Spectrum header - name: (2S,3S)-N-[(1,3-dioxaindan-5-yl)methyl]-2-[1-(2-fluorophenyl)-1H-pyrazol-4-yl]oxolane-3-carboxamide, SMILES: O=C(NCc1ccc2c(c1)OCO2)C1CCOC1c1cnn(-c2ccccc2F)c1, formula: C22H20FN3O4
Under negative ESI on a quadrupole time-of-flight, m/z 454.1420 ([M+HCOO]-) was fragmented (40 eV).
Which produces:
110.043,2.7
130.067,12.5
142.065,4.0
154.030,4.9 C10H4NO-
181.077,100.0 C12H9N2-
211.089,29.8
231.094,60.8 C13H12FN2O-
250.147,3.2
CCS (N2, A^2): 200.3
